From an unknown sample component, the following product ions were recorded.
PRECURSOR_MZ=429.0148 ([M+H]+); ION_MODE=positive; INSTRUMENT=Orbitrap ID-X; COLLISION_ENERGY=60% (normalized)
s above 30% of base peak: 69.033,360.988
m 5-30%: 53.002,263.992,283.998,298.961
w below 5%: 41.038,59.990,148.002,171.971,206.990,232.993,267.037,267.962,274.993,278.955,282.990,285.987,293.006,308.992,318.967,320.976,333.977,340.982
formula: C17H12Cl2F2N4OS
name: BMS-3
smiles: O=C(Nc1ncc(-c2cc(C(F)F)nn2-c2c(Cl)cccc2Cl)s1)C1CC1
